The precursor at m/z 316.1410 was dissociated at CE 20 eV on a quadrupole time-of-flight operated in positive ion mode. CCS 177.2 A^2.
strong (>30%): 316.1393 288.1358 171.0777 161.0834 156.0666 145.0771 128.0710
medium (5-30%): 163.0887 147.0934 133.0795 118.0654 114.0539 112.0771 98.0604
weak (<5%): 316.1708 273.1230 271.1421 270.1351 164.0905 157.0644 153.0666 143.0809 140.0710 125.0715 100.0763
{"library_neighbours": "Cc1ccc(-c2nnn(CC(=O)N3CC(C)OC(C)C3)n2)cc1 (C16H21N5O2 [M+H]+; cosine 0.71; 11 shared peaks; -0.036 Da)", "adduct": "[M+H]+", "formula": "C15H17N5O3", "smiles": "Cc1ccc(-c2nnn(CC(=O)N3CCCC3C(=O)O)n2)cc1"}
